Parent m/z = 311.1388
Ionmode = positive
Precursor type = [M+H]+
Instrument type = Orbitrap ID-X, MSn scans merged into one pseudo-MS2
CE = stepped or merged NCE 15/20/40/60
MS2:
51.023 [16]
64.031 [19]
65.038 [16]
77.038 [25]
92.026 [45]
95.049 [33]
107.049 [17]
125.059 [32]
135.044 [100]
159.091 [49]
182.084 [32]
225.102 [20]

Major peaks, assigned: 159.091 C10H11N2+; 135.044 C8H7O2+; 92.026 C6H4O+. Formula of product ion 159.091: C10H11N2+. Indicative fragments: 135.044 = methylenedioxybenzyl or methoxybenzoyl, 77.038 = phenyl. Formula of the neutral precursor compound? C18H18N2O3. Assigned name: 5-(3-methoxybenzoyl)-4-methyl-1,3,4,5-tetrahydro-2H-1,5-benzodiazepin-2-one. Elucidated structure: COc1cccc(C(=O)N2c3ccccc3NC(=O)CC2C)c1.
